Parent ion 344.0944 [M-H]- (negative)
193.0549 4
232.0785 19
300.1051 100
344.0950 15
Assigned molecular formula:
C18H16FNO5
Identify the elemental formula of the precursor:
C18H15FNO5-
Characteristic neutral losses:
CO2 (carbon dioxide) to 300.1051
Ring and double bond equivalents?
11
Moieties:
carboxylic acid, amide, methoxy, benzene ring, aryl fluoride
What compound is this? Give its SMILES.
O=C(O)C1(C(=O)Nc2ccc(Oc3ccccc3OC)c(F)c2)CC1
Which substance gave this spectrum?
1-{[3-fluoro-4-(2-methoxyphenoxy)phenyl]carbamoyl}cyclopropane-1-carboxylic acid
Which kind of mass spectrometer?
Bruker timsTOF Pro 2
Which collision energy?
20 eV
Collision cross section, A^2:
187.7
